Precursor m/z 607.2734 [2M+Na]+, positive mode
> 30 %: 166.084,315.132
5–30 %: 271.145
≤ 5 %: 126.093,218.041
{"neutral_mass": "292.1423", "formula": "C15H20N2O4", "precursor_ion": "C30H40N4NaO8+", "fragments": "315.132 C15H20N2NaO4+, 166.084 C7H13NNaO2+", "groups": "carboxylic acid; amide; tertiary amine; furan", "smiles": "CN(C)CC1(C(=O)N2CCc3occc3C2C(=O)O)CC1", "instrument": "Bruker timsTOF Pro 2", "collision_energy": "40 eV", "ccs": "234.3"}
